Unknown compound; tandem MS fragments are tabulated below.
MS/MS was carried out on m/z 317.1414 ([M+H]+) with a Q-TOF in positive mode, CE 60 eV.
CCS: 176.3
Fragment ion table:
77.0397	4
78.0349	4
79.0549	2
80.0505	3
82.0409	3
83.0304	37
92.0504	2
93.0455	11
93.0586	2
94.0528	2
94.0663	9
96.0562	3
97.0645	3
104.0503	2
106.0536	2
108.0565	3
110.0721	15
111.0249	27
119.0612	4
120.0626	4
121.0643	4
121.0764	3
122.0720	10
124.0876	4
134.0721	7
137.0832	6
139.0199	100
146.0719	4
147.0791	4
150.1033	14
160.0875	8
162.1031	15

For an [M+H]+ ion, the uncharged species has mass 317.1414 - 1.0073 = 316.1341 Da.
Elemental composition C16H17FN4O2 (+1.8 ppm, RDBE 10), picked from 47 formulas within 10 ppm.
Fragment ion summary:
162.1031 C9H12N3+, loss of C7H6FNO2
139.0199 C7H4FO2+, loss of C9H14N4
111.0249 C6H4FO+, loss of C10H14N4O
83.0304 C5H4F+, loss of C11H14N4O2
Candidate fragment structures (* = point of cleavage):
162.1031 *Cc1nnc(C2CC2)n1C1CC1
139.0199 *C(=O)c1ccc(F)cc1O
111.0249 *c1ccc(F)cc1O
Annotated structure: N-[(4,5-dicyclopropyl-4H-1,2,4-triazol-3-yl)methyl]-4-fluoro-2-hydroxybenzamide (C16H17FN4O2), C(NC(=O)c1ccc(F)cc1O)c1nnc(C2CC2)n1C1CC1
